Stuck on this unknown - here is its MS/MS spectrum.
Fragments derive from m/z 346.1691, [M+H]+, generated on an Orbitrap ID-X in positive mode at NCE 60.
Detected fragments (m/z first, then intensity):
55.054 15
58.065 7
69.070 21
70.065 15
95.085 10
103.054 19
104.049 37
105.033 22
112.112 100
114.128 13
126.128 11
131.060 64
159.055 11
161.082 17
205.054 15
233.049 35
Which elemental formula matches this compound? C17H23N5OS
Structure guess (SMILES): CC1CCCC(C)N1C(=O)CSc1nnc(-c2ccccc2)n1N
Exam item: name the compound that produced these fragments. 2-[(4-amino-5-phenyl-4H-1,2,4-triazol-3-yl)sulfanyl]-1-(2,6-dimethylpiperidin-1-yl)ethanone
